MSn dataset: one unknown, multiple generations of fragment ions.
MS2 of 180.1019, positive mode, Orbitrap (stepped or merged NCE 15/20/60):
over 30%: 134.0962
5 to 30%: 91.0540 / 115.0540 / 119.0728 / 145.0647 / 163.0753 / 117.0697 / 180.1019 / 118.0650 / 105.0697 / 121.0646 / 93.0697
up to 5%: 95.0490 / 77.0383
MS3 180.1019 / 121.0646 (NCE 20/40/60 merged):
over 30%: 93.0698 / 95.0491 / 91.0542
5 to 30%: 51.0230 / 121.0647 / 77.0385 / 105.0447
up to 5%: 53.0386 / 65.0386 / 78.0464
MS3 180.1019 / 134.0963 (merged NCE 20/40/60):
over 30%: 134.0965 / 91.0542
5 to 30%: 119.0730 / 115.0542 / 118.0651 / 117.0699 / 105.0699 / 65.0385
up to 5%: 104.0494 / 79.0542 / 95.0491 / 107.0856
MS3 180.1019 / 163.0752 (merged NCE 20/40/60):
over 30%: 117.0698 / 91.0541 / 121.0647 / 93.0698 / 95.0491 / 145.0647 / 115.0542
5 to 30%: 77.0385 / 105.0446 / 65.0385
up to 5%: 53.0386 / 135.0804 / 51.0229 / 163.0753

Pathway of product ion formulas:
C10H14NO2+, minus C2H5NO gives C8H9O+
C10H14NO2+, minus CH2O2 gives C9H12N+
C10H14NO2+, minus H3N gives C10H11O2+
adduct: [M+H]+
formula: C10H13NO2
smiles: Cc1ccc(CC(N)C(=O)O)cc1
